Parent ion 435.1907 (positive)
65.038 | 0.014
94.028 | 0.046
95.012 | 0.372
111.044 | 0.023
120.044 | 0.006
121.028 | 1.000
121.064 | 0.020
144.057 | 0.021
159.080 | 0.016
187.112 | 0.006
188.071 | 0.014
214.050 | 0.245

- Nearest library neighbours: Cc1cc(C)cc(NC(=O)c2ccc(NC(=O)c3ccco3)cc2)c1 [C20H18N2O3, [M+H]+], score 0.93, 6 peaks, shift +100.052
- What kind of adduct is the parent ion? [M+H]+
- What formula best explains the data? C25H26N2O5
- How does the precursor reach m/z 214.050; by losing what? C13H19NO2
- Which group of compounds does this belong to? Benzene and substituted derivatives / Anilides
- Which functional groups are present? amide; methoxy; benzene ring; furan
- Structure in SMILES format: COc1ccc(C2(CNC(=O)c3ccc(NC(=O)c4ccco4)cc3)CCOCC2)cc1
- Any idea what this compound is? JW 55
- Which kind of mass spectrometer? Orbitrap ID-X
- Energy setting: 60% (normalized)
